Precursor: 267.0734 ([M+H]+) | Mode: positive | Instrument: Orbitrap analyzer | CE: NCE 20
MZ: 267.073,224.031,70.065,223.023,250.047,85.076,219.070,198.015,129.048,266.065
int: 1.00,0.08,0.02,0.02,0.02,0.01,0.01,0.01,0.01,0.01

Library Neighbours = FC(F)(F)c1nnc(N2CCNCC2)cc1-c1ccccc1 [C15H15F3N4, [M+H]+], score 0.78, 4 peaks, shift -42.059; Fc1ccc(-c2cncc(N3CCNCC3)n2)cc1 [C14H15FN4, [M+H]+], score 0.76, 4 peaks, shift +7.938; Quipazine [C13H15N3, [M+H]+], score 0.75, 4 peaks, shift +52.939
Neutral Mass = 266.0660
Formula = C11H14N4S2
Rdbe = 7
Smiles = c1csc(C2=NN=C(N3CCNCC3)SC2)c1
Name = ZERENEX ZXG007313
